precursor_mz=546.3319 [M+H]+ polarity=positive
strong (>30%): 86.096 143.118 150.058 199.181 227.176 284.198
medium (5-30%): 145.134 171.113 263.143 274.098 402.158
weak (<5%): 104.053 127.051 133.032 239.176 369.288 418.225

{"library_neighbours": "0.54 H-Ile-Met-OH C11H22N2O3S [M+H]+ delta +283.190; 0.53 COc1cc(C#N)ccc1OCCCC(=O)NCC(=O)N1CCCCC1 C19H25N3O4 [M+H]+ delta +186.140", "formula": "C25H47N5O6S", "fragments": "284.198 C14H26N3O3+; 199.181 C11H23N2O+; 150.058 C5H12NO2S+; 143.118 C7H15N2O+; 86.096 C5H12N+", "instrument": "Orbitrap ID-X", "collision_energy": "NCE 30"}
